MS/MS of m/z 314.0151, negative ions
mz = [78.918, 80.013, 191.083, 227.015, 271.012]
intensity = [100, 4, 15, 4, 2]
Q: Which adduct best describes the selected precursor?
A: [M-H]-
Q: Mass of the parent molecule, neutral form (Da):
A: 315.0219
Q: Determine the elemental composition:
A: C11H14BrN3O3
Q: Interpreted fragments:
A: 78.918 Br-
Q: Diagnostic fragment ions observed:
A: 78.918 = bromide
Q: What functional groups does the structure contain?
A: amide; pyrimidine; aryl bromide
Q: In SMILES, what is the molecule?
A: c1c(Br)c(=O)[nH]c(=O)n1CC(=O)NCC1CC1C
Q: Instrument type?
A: Bruker timsTOF Pro 2
Q: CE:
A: 40 eV
Q: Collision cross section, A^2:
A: 231.0
